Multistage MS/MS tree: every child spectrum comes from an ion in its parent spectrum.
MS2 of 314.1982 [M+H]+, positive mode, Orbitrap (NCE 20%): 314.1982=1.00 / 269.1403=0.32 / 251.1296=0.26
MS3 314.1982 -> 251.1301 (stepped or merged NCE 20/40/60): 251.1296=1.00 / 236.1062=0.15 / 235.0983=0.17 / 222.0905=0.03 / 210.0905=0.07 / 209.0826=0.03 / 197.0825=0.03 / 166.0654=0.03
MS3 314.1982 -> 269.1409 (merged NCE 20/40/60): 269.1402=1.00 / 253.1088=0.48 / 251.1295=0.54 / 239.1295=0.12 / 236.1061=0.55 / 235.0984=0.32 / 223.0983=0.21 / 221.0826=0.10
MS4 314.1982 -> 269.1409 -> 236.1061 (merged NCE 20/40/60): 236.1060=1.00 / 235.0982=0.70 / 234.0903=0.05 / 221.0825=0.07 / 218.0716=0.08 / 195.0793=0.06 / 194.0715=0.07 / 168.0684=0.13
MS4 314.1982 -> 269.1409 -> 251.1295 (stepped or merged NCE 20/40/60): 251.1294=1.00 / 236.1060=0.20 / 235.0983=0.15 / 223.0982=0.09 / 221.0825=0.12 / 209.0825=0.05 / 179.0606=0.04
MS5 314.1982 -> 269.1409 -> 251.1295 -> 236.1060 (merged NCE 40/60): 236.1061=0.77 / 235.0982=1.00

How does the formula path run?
C17H24N5O+ -(C2H9NO)-> C15H15N4+
C17H24N5O+ -(C2H7N)-> C15H17N4O+ -(CH5O)-> C14H12N4+
C17H24N5O+ -(C2H7N)-> C15H17N4O+ -(H2O)-> C15H15N4+ -(CH3)-> C14H12N4+
State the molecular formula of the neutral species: C17H23N5O. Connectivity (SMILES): CCNCc1nc2c(N)nc3ccccc3c2n1CC(C)(C)O. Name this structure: Gardiquimod.
